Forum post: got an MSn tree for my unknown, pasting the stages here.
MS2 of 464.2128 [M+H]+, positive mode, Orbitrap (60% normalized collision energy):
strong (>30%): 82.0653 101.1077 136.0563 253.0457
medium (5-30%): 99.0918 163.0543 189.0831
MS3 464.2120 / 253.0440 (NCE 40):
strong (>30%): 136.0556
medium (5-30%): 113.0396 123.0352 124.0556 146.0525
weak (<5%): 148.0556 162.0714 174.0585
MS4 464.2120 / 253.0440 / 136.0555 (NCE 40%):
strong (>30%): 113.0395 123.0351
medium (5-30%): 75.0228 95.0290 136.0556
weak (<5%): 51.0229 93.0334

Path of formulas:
C22H31FN5O3S+, minus C11H21N3O gives C11H10FN2O2S+
Q: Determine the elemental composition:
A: C22H30FN5O3S
Q: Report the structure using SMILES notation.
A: Cc1nn(-c2ccc(F)cc2)c(C)c1S(=O)(=O)N1CCC(C(=O)N2CCN(C)CC2)CC1
Q: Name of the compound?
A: 1-(1-{[1-(4-FLUOROPHENYL)-3,5-DIMETHYL-1H-PYRAZOL-4-YL]SULFONYL}PIPERIDINE-4-CARBONYL)-4-METHYLPIPERAZINE
